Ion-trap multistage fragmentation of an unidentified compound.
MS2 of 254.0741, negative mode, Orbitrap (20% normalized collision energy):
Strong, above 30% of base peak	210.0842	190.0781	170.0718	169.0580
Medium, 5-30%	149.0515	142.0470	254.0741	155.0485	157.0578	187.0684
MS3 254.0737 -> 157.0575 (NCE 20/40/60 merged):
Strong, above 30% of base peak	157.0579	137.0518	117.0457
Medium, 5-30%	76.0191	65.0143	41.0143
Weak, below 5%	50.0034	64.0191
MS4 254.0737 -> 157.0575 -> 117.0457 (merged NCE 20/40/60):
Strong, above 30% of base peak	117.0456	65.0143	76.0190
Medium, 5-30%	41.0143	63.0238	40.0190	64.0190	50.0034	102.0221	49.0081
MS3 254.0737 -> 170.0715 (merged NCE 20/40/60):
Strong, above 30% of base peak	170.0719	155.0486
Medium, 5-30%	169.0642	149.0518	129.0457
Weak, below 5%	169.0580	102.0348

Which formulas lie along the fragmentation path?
C11H10F2N3O2- -(CH2F2O2)-> C10H8N3-
adduct	[M-H]-
formula	C11H11F2N3O2
smiles	Cc1cc(C(F)F)c2c(C)nn(CC(=O)O)c2n1
